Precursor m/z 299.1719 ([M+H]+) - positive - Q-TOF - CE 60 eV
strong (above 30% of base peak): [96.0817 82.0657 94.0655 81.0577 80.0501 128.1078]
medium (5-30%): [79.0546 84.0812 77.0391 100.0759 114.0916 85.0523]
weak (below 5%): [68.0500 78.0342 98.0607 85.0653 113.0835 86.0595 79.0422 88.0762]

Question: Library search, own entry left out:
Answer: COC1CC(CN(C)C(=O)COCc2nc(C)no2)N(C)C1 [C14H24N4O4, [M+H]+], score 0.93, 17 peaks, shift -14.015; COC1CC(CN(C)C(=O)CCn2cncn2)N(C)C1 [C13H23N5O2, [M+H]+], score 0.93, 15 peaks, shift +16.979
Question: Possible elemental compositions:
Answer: C13H22N4O4 (+1.7 ppm), C11H27FN4S2 (-5.0 ppm), C14H23FN4S (+6.3 ppm); 21 CHNOPSFCl formulas within 10 ppm
Question: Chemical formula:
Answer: C13H22N4O4
Question: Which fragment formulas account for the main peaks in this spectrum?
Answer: 96.0817 C6H10N+, 94.0655 C6H8N+, 82.0657 C5H8N+
Question: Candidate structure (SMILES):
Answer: COC1CC(CN(C)C(=O)Cn2nc(C)oc2=O)N(C)C1
